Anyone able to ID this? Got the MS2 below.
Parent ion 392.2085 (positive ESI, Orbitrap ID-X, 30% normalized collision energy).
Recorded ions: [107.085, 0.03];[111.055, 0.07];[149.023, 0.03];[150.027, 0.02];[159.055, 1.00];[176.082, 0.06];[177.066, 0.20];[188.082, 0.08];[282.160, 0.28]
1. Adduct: [M+H]+
2. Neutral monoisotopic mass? 391.2008
3. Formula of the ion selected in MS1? C22H26N5O2+
4. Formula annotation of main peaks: 282.160 C17H20N3O+; 188.082 C10H10N3O+; 176.082 C9H10N3O+; 159.055 C9H7N2O+; 111.055 C5H7N2O+; 107.085 C8H11+
5. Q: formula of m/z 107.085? C8H11+
6. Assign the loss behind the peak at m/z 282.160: C5H6N2O
7. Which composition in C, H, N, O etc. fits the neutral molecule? C22H25N5O2
8. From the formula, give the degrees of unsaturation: 13
9. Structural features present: amide, benzene ring, pyrrolidine, pyrazole, pyrimidine
10. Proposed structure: Cc1cnc(OCC23CCCC2CN(C(=O)c2nn(C)c4ccccc24)C3)nc1
